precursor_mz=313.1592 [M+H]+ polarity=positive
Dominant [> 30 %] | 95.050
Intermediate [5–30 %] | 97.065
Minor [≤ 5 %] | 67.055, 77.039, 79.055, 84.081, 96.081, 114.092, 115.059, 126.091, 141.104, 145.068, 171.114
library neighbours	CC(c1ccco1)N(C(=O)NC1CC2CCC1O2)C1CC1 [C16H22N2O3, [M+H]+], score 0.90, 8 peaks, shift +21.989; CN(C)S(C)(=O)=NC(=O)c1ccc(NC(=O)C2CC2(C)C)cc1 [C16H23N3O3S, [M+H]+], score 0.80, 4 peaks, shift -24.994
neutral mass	312.1508
formula	C15H24N2O3S
fragments	114.092 C6H12NO+; 97.065 C6H9O+; 95.050 C6H7O+
smiles	CSC1(CNC(=O)N(C)C(C)c2ccco2)CCOCC1
instrument	Bruker timsTOF Pro 2
collision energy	40 eV
ccs	171.2
